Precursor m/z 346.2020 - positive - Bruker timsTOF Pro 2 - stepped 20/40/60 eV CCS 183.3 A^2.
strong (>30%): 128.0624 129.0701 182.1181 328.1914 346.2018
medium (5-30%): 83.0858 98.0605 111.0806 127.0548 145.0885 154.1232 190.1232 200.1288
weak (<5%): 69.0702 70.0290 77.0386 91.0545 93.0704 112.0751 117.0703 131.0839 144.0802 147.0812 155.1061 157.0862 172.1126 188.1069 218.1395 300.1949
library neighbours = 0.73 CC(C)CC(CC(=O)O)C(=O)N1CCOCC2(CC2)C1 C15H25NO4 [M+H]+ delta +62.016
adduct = [M+H]+
neutral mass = 345.1940
formula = C20H27NO4
fragments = 328.1914 C20H26NO3+; 182.1181 C10H16NO2+; 129.0701 C10H9+
groups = carboxylic acid; amide; benzene ring; morpholine
name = 3-({2,3-dihydrospiro[indene-1,2'-morpholin]-4'-yl}carbonyl)-5-methylhexanoic acid
smiles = CC(C)CC(CC(=O)O)C(=O)N1CCOC2(CCc3ccccc32)C1
